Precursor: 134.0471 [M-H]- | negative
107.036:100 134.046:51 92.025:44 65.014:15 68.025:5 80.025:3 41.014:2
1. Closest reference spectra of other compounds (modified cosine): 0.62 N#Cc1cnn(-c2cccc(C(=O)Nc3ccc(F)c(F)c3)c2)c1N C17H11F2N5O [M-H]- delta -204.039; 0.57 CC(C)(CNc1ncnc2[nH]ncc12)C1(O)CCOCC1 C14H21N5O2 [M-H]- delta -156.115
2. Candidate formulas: C5H5N5 (-0.9 ppm)
3. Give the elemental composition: C5H5N5
4. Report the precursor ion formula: C5H4N5-
5. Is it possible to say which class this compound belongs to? Imidazopyrimidines / Purines and purine derivatives
6. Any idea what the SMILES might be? Nc1ncnc2nc[nH]c12
7. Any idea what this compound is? adenine
8. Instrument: Orbitrap ID-X
9. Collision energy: NCE 45
